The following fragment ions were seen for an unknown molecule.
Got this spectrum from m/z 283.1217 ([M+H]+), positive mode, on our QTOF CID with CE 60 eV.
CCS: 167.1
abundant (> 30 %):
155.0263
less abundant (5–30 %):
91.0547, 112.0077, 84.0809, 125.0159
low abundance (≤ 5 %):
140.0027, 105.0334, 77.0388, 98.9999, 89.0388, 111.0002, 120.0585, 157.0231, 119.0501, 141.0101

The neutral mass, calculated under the [M+H]+ assumption, is 283.1217 - 1.0073 = 282.1144 Da.
At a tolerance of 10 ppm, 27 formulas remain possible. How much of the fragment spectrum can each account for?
C12H18N4O2S -2.2 ppm, 99%
C14H19ClN2O2 +3.3 ppm, 99%
C13H19N2O3P +3.9 ppm, 99%
C8H14N10S +7.3 ppm, 99%
The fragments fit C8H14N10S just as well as C14H19ClN2O2, but the true formula is C14H19ClN2O2 (+3.3 ppm, RDBE 6).
Top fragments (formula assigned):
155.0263 C8H8ClO+, loss of C6H12N2O
140.0027 C7H5ClO+, loss of C7H15N2O
125.0159 C7H6Cl+, loss of C7H14N2O2; chlorobenzyl
112.0077 C6H5Cl+, loss of C8H15N2O2
105.0334 C7H5O+, loss of C7H15ClN2O
98.9999 C5H4Cl+, loss of C9H16N2O2
91.0547 C7H7+, loss of C7H13ClN2O2; benzyl/tropylium
84.0809 C5H10N+, loss of C9H10ClNO2
77.0388 C6H5+, loss of C8H15ClN2O2; phenyl
The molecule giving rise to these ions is C(C(=O)N1CCCC1CN)c1ccc(OC)cc1Cl (C14H19ClN2O2).
